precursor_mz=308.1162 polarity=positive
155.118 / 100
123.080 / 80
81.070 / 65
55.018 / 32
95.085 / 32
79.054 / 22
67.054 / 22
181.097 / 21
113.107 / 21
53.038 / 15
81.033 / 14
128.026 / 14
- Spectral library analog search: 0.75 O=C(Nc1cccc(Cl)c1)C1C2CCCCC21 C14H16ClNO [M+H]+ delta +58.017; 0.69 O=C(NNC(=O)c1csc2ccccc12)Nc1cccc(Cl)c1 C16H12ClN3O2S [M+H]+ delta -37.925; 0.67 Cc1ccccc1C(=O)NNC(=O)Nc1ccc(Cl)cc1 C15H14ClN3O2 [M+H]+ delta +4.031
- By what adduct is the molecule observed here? [M+H]+
- Candidate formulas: C7H20Cl2FN7O (-0.4 ppm), C15H18ClN3O2 (+0.6 ppm), C10H19Cl2N7 (+3.3 ppm), C13H17N5O2S (-4.5 ppm), C7H16F3N5O5 (-4.7 ppm); 20 CHNOPSFCl formulas within 5 ppm
- Neutral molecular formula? C15H18ClN3O2
- State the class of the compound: N-phenylureas
- Connectivity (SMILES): O=C(NNC(=O)C1C2CCCCC21)Nc1ccc(Cl)cc1
- State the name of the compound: 2-(bicyclo[4.1.0]hept-7-ylcarbonyl)-N-(4-chlorophenyl)hydrazinecarboxamide
- Instrument: Orbitrap ID-X, MSn scans merged into one pseudo-MS2
- Collision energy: stepped or merged NCE 15/20/40/60
